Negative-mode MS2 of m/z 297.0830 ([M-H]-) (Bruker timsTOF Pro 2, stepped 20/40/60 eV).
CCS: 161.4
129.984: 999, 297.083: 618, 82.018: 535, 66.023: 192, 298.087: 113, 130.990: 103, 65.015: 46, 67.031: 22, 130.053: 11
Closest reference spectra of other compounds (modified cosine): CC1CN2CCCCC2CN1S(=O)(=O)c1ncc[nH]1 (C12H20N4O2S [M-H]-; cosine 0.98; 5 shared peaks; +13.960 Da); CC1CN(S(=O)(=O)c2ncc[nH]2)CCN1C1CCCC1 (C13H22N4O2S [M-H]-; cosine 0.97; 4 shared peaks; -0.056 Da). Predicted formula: C12H15FN4O2S. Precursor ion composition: C12H14FN4O2S-. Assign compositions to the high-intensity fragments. 129.984 C3H2N2O2S-; 65.015 C3HN2-. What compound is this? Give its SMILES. CCCNc1cccc(F)c1NS(=O)(=O)c1c[nH]cn1.
